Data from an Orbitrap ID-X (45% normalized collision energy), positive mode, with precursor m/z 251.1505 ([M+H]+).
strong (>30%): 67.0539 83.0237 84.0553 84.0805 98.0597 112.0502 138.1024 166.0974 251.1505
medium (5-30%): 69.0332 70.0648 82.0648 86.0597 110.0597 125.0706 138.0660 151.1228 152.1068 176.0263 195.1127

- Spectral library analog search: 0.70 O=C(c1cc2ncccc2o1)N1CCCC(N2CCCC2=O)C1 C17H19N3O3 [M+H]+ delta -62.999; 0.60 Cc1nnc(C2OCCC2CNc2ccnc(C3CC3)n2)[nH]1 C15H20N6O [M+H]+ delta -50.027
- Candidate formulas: C12H18N4O2 (+1.0 ppm), C12H26OS2 (+2.9 ppm), C9H19FN4O3 (-3.6 ppm), C7H19ClN8 (+4.4 ppm)
- What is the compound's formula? C12H18N4O2
- Formula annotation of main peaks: 166.0974 C8H12N3O+, 112.0502 C4H6N3O+, 98.0597 C5H8NO+
- Hallmark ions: 84.0805 = tetrahydropyridinium (piperidine type), 70.0648 = pyrrolinium (proline/pyrrolidine immonium)
- Calculate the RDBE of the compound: 6
- Suggested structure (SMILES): Cc1nnc(N2CCCC(N3CCCC3=O)C2)o1
